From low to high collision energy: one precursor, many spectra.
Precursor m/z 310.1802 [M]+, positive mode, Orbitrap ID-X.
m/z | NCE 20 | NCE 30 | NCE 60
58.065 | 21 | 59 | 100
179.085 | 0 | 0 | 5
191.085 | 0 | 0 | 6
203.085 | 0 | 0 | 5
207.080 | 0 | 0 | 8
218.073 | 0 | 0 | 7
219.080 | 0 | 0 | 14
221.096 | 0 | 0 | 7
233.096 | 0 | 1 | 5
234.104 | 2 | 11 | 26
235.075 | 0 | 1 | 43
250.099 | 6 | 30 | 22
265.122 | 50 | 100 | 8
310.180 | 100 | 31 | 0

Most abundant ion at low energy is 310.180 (C20H24NO2+); at high energy it is 58.065 (C3H8N+).
{"fragments": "265.122 C18H17O2+, 250.099 C17H14O2+, 235.075 C16H11O2+, 234.104 C17H14O+, 219.080 C16H11O+, 58.065 C3H8N+", "formula": "C20H24NO2+", "smiles": "COc1cc2c3c(c1OC)-c1ccccc1CC3[N+](C)(C)CC2", "name": "N-Methylnuciferine"}
